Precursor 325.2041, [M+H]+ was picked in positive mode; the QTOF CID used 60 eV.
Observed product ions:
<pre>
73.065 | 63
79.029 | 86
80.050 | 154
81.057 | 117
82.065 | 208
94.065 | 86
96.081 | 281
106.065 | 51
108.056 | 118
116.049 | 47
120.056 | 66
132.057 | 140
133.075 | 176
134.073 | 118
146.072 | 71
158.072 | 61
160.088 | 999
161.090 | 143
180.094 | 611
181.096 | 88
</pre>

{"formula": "C16H25FN4O2", "rdbe": "6", "smiles": "CC(C)C(O)CC(=O)N(C)CC1CC(F)CN1c1ccncn1"}
